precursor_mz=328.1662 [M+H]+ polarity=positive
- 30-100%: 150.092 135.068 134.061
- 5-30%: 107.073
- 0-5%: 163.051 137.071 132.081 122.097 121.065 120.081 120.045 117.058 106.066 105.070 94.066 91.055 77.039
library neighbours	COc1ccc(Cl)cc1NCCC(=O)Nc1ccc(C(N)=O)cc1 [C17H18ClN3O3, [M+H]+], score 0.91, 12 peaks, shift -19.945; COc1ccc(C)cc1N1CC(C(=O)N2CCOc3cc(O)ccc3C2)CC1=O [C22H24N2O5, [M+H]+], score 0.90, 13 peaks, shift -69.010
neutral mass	327.1583
formula	C18H21N3O3
fragments	150.092 C9H12NO+; 135.068 C8H9NO+; 134.061 C8H8NO+
smiles	c1cc(C(N)=O)ccc1NC(=O)CCNc1cc(C)ccc1OC
instrument	Bruker timsTOF Pro 2
collision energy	40 eV
ccs	188.9
